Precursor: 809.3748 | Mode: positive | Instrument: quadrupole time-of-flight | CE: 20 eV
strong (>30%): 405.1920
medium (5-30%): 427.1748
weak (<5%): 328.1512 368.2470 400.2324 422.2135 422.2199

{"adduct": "[2M+H]+", "neutral_mass": "404.1848", "formula": "C23H24N4O3", "precursor_ion": "C46H49N8O6+"}
